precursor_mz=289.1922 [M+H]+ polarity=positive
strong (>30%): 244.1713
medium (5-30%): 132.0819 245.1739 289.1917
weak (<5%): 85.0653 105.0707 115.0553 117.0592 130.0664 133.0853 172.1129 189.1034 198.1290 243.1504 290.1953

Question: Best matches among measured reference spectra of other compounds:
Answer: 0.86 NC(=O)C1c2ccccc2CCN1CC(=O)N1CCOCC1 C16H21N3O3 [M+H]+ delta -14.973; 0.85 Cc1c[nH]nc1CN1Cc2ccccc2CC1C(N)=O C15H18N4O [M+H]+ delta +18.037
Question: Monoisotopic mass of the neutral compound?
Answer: 288.1838
Question: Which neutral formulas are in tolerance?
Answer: C10H24N8S (+1.6 ppm), C17H24N2O2 (+4.0 ppm), C14H28N2O2S (-7.7 ppm), C12H22F2N6 (-8.6 ppm), C10H21FN8O (+9.3 ppm); 13 CHNOPSFCl formulas within 10 ppm
Question: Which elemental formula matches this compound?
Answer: C17H24N2O2
Question: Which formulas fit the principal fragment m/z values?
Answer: 244.1713 C16H22NO+; 198.1290 C14H16N+; 132.0819 C9H10N+; 117.0592 C8H7N+; 105.0707 C8H9+
Question: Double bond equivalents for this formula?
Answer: 7
Question: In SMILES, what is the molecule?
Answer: CCOC1CC(CN2CCc3ccccc3C2C(N)=O)C1
Question: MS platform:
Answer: Bruker timsTOF Pro 2
Question: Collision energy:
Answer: stepped 20/40/60 eV
